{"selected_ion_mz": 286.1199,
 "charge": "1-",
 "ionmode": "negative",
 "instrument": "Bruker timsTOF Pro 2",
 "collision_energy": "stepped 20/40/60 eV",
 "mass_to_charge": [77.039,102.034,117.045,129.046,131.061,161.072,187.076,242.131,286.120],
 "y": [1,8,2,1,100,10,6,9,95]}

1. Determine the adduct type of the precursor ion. [M-H]-
2. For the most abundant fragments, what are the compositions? 242.131 C14H16N3O-; 161.072 C9H9N2O-; 131.061 C8H7N2-; 102.034 C7H4N-
3. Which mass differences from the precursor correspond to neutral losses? CO2 (carbon dioxide) to 242.131
4. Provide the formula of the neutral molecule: C15H17N3O3
5. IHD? 9
6. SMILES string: C(=O)(O)C(CC1CC1)NC(=O)c1nn(C)c2ccccc12
